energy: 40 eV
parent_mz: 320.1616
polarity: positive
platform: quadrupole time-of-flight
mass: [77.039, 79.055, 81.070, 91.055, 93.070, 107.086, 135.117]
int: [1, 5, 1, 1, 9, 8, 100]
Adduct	[M+H]+
Neutral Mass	319.1532
Formula	C16H21N3O4
Fragments	135.117 C10H15+, 107.086 C8H11+, 93.070 C7H9+, 79.055 C6H7+
Smiles	COc1c(C(=O)NC2C3CC4CC(C3)CC2C4)[nH]c(=O)[nH]c1=O
